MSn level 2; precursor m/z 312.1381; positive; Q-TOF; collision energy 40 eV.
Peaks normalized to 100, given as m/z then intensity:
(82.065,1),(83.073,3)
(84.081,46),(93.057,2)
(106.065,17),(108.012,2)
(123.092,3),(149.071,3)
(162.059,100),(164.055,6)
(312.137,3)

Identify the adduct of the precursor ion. [M+H]+. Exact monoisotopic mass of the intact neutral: 311.1304. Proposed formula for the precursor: C14H22N3O3S+. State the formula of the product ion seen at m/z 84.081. C5H10N+. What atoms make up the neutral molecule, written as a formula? C14H21N3O3S. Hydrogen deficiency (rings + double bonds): 6. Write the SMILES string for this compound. CS(=O)(=O)N1CCCCC1C(=O)NCCc1cccnc1.
